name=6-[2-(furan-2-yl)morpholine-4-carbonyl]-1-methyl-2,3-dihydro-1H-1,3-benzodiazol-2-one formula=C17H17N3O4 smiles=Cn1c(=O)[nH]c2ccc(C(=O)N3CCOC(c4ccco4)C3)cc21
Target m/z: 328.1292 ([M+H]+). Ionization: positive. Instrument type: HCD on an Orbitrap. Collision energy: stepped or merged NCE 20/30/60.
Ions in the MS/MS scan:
strong (>30%): 175.050 [C9H7N2O2+] 165.067
medium (5-30%): 119.061 [C7H7N2+] 147.056 [C8H7N2O+] 260.103 [C13H14N3O3+] 241.097 328.129 [C17H18N3O4+] 154.086 [C8H12NO2+] 95.013 [C5H3O2+] 198.079 213.102
weak (<5%): 242.092 [C13H12N3O2+] 310.118 [C17H16N3O3+] 138.055 [C7H8NO2+] 92.050 [C6H6N+] 255.076 74.060 [C3H8NO+] 148.064 [C8H8N2O+] 219.076 [C11H11N2O3+] 199.087
